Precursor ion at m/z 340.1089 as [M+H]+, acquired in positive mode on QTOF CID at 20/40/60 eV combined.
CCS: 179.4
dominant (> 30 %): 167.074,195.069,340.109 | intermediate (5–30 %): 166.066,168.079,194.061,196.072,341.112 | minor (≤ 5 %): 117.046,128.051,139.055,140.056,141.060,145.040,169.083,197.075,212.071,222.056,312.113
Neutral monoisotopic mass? 339.1008. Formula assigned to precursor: C21H14N3O2+. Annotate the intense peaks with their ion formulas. 195.069 C13H9NO+, 194.061 C13H8NO+, 167.074 C12H9N+, 166.066 C12H8N+. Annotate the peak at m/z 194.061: C13H8NO+. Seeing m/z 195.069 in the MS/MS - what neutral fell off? C8H5N2O. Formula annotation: C21H13N3O2. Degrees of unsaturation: 17. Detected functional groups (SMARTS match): amide; nitrile; benzene ring; pyridine; furan. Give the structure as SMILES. N#Cc1ccccc1NC(=O)c1cc(-c2ccco2)nc2ccccc12.
